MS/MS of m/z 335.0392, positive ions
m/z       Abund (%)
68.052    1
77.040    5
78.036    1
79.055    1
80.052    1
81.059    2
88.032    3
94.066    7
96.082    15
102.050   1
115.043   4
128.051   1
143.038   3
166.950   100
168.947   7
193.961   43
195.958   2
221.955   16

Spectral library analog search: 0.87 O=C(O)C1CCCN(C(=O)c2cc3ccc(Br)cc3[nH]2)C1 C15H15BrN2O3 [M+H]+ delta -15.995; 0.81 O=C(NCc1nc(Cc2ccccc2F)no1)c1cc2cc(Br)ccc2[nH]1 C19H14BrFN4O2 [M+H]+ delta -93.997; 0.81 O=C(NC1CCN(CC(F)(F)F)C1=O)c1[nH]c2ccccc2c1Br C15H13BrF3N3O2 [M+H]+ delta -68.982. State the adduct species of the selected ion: [M+H]+. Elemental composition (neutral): C15H15BrN2O2. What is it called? 5-(4-bromo-1H-indole-2-carbonyl)-5-azaspiro[2.4]heptan-7-ol. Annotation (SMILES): O=C(c1cc2c(Br)cccc2[nH]1)N1CC(O)C2(CC2)C1. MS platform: Bruker timsTOF Pro 2. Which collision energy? 60 eV. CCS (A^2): 172.3.
